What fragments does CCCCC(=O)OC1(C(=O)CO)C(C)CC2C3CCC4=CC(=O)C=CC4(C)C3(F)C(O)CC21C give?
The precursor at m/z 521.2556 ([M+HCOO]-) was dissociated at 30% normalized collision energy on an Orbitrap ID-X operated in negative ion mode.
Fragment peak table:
strong (>30%): 101.060 [C5H9O2-] 44.998 [CHO2-]
medium (5-30%): 373.181 353.176 [C22H25O4-]
